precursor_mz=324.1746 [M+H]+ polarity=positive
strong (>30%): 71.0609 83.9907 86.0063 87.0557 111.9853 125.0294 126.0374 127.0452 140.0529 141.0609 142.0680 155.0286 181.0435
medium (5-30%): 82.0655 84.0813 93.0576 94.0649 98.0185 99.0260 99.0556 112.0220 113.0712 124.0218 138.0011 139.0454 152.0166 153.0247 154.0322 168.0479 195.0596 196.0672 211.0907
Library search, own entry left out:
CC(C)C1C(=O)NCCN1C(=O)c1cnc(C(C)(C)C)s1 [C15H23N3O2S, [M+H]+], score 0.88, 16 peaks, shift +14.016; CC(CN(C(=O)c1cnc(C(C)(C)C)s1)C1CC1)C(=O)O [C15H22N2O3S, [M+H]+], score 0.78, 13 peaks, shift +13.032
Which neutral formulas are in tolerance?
C16H25N3O2S (+1.8 ppm), C15H27ClFNO3 (+3.0 ppm), C18H26ClNO2 (+6.6 ppm), C18H23F2NO2 (-7.3 ppm), C16H22FN3O3 (+8.7 ppm); 27 CHNOPSFCl formulas within 10 ppm
So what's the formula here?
C16H25N3O2S
Which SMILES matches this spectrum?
CC(C)CC1C(=O)NCCN1C(=O)c1cnc(C(C)(C)C)s1
MS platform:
Bruker timsTOF Pro 2
Which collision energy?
60 eV
CCS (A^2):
182.0
